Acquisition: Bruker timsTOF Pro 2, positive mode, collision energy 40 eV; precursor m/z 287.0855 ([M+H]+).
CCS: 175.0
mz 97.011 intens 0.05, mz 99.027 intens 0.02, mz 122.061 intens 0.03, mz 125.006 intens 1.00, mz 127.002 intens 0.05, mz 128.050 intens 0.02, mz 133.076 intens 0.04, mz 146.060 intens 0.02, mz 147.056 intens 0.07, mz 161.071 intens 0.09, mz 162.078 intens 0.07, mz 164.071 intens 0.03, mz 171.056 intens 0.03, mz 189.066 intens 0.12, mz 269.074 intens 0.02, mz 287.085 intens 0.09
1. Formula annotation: C15H14N2O2S
2. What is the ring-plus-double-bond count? 10
3. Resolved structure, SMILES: N1C(=O)CCc2cc(NC(=O)c3sccc3C)ccc21
